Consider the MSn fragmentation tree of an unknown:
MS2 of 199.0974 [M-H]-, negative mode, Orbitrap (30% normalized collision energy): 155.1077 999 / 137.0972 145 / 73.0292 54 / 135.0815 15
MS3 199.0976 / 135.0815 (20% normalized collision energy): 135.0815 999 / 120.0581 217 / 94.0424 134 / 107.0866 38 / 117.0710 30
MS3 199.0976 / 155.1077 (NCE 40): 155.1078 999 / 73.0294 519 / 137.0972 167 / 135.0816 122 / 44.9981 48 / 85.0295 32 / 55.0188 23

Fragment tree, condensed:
C10H15O4-, minus CH4O3 gives C9H11O-
C10H15O4-, minus CO2 gives C9H15O2-
What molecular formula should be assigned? C10H16O4. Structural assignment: CC(CC=CCC(C)C(=O)O)C(=O)O.
